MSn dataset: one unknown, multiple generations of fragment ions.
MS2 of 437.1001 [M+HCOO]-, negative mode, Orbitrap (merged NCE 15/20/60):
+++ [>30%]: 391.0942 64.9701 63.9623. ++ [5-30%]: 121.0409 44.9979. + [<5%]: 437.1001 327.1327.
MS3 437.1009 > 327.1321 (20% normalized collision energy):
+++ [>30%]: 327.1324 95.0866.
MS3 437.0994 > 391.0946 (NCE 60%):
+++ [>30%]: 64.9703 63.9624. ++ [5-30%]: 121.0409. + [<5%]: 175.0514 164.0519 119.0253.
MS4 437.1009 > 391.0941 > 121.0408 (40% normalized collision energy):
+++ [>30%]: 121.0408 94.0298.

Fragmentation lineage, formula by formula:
C17H20F3N2O6S- -(CH2O4S)-> C16H18F3N2O2-
C17H20F3N2O6S- -(CH2O2)-> C16H18F3N2O4S- -(C10H13F3O3S)-> C6H5N2O-
Candidate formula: C16H19F3N2O4S. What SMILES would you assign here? O=C(NCc1ccc(OCC(F)(F)F)nc1)C1CC12CCS(=O)(=O)CC2.
